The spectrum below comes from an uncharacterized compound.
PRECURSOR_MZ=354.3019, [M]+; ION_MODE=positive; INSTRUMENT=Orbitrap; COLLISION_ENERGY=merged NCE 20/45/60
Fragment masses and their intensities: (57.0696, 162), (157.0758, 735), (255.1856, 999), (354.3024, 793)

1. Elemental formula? C24H38N2+
2. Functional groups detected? pyridine
3. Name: 1,1'-diheptyl-4,4'-bipyridinium
4. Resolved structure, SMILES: CCCCCCC[n+]1ccc(-c2cc[n+](CCCCCCC)cc2)cc1
